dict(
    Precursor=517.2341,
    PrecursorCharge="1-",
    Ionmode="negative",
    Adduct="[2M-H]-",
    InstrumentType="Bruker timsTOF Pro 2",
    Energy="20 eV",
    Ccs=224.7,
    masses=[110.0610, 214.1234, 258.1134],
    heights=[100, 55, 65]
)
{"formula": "C15H17NO3", "rdbe": "8", "name": "2-(4-{[(cyclopent-3-en-1-yl)formamido]methyl}phenyl)acetic acid", "smiles": "O=C(O)Cc1ccc(CNC(=O)C2CC=CC2)cc1"}
